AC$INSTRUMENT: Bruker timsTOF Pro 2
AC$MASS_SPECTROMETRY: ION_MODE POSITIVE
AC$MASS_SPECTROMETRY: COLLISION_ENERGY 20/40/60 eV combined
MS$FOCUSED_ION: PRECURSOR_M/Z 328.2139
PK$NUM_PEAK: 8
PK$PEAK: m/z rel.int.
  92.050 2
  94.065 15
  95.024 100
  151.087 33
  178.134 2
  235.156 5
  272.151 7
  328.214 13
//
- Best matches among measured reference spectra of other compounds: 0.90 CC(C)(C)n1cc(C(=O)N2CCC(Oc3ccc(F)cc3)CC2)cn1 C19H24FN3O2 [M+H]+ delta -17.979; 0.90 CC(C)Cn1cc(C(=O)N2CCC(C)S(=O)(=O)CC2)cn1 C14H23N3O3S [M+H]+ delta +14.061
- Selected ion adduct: [M+H]+
- Which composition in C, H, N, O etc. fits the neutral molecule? C18H25N5O
- SMILES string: CC(C)(C)n1cc(C(=O)N2CCN(Cc3cccnc3)CC2)cn1
